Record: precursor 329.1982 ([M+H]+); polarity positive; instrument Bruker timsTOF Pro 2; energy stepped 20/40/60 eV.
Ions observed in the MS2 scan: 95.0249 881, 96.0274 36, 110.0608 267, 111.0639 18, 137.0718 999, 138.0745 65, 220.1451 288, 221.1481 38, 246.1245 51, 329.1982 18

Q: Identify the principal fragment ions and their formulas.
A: 220.1451 C12H18N3O+; 137.0718 C7H9N2O+; 95.0249 C4H3N2O+
Q: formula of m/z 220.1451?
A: C12H18N3O+
Q: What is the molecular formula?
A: C18H24N4O2
Q: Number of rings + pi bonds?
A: 9
Q: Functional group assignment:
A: amide; pyridine; piperidine; pyrazole
Q: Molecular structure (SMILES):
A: Cc1cnccc1OC1CCN(C(=O)c2cnn(C(C)C)c2)CC1
